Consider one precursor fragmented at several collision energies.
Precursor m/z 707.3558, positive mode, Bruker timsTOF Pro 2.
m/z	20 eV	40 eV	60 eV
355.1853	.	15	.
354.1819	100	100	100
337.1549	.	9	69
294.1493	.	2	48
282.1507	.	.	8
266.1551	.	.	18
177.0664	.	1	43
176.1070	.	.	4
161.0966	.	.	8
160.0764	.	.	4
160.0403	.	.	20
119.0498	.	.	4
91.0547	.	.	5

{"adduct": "[2M+H]+", "formula": "C20H23N3O3", "smiles": "COc1ccc(C2CCN(C(=O)c3ccc(CNC(N)=O)cc3)C2)cc1"}
